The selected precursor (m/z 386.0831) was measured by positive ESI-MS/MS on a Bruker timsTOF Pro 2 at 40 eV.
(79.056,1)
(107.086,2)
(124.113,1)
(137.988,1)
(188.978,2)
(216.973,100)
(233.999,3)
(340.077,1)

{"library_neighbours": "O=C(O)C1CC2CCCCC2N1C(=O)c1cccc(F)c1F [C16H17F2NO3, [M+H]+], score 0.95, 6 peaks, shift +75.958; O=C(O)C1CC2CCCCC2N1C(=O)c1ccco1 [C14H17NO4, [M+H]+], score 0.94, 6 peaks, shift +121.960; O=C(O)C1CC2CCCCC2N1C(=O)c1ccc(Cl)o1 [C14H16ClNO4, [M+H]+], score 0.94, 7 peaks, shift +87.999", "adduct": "[M+H]+", "formula": "C17H20ClNO5S", "precursor_ion": "C17H21ClNO5S+", "fragments": "233.999 C8H9ClNO3S+, 216.973 C8H6ClO3S+", "smiles": "CS(=O)(=O)c1ccc(Cl)c(C(=O)N2C(C(=O)O)CC3CCCCC32)c1"}
